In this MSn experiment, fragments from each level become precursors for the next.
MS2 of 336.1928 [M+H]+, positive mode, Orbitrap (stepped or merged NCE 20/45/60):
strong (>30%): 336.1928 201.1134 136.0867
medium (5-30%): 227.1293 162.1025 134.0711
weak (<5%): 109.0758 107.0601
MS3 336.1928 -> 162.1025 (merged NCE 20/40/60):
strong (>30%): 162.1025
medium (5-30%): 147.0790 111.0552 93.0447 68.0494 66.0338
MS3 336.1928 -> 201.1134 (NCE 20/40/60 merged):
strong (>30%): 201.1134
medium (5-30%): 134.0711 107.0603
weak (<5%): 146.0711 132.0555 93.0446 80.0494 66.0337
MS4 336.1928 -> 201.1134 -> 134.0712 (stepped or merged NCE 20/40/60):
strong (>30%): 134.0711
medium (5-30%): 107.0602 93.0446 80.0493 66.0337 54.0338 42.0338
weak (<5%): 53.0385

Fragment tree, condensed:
C18H22N7+ -(C9H10N4)-> C9H12N3+
C18H22N7+ -(C7H9N3)-> C11H13N4+ -(C4H5N)-> C7H8N3+
- Based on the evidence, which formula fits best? C18H21N7
- Report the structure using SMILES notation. Cc1ccnc(N2CCN(c3nccn4nc(C5CC5)cc34)CC2)n1
- Proposed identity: 2-(4-{2-cyclopropylpyrazolo[1,5-a]pyrazin-4-yl}piperazin-1-yl)-4-methylpyrimidine
